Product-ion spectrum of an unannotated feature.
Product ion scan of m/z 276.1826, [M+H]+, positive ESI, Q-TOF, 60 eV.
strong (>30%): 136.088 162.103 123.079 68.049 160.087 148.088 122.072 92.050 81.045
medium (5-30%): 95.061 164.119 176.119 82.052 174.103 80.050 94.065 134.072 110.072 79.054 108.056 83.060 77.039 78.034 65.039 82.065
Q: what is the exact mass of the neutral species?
275.1746
Formula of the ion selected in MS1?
C14H22N5O+
What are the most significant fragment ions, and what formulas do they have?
162.103 C9H12N3+; 160.087 C9H10N3+; 148.088 C8H10N3+; 136.088 C7H10N3+; 68.049 C4H6N+
Fragment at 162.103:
C9H12N3+
How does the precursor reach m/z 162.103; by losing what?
C5H10N2O
Molecular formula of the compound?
C14H21N5O
Rings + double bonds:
7
List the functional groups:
urea; piperidine
Proposed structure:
C=CCNC(=O)N1CCCC(c2n[nH]c(C3CC3)n2)C1
